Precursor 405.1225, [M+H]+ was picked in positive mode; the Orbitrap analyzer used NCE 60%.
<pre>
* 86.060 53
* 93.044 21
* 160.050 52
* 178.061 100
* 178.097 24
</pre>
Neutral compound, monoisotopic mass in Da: 404.1154. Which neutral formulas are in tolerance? C18H20N4O5S (-0.5 ppm), C12H18F5N6O2P (+0.8 ppm), C19H13FN8O2 (+1.7 ppm), C14H27F2N2O3PS2 (-4.1 ppm); 96 CHNOPSFCl formulas within 5 ppm. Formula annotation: C18H20N4O5S. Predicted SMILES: O=c1n(CCOc2ccccc2)nc2ccc(S(=O)(=O)N3CCOCC3)cn12.
